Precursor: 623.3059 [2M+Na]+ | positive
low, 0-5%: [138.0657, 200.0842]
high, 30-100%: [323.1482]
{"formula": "C16H20N4O2", "smiles": "CCc1c(C(=O)NCC2CCCO2)cnn1-c1ccccn1", "instrument": "Bruker timsTOF Pro 2", "collision_energy": "20/40/60 eV combined", "ccs": "242.9"}
